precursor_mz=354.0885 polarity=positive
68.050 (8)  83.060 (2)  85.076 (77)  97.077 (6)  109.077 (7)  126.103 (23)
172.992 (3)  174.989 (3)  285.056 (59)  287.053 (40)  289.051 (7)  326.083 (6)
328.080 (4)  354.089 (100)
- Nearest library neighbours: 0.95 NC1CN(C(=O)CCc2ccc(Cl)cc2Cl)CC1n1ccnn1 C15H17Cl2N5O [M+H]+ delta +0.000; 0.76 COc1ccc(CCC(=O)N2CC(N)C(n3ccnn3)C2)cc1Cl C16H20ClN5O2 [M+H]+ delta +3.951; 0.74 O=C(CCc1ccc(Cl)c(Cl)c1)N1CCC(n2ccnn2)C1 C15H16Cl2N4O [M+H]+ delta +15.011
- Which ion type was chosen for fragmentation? [M+H]+
- Formula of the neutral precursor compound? C15H17Cl2N5O
- SMILES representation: NC1CN(C(=O)CCc2ccc(Cl)c(Cl)c2)CC1n1ccnn1
- Instrument: Bruker timsTOF Pro 2
- Collision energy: 20 eV
- CCS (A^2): 171.3
